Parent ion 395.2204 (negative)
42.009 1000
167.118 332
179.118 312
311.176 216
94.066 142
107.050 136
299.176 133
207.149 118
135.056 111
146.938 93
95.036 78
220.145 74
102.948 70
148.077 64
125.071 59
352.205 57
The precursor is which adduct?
[M-H]-
Formula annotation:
C21H28N6O2
Determine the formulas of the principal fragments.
311.176 C19H23N2O2-, 179.118 C10H15N2O-, 167.118 C9H15N2O-
SMILES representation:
O=C(NC1CCN(C(=O)CCc2ccccc2)CC1)C1CCc2nnnn2CC1
Instrument:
Orbitrap ID-X
Collision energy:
45% (normalized)
